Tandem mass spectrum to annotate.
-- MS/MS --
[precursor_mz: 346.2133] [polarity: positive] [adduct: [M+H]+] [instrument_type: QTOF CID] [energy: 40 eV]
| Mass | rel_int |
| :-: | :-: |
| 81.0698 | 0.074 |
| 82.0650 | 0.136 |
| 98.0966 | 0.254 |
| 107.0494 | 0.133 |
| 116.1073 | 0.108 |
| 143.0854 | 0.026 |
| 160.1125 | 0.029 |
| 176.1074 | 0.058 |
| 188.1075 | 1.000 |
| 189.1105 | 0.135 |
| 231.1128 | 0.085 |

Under [M+H]+, neutral M equals 346.2133 - 1.0073 = 345.2060 Da.
Accurate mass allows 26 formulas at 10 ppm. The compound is C19H27N3O3 (+2.3 ppm, 8 rings plus double bonds).
Formulas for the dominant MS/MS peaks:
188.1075 C12H14NO+, loss of C7H14N2O2
116.1073 C6H14NO+, loss of C13H14N2O2
107.0494 C7H7O+, loss of C12H21N3O2
98.0966 C6H12N+, loss of C13H16N2O3
82.0650 C5H8N+, loss of C14H20N2O3
Taken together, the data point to 3-(2-hydroxycyclohexyl)-1-{[4-(2-oxopiperidin-1-yl)phenyl]methyl}urea (C19H27N3O3; O=C(NCc1ccc(N2CCCCC2=O)cc1)NC1CCCCC1O).
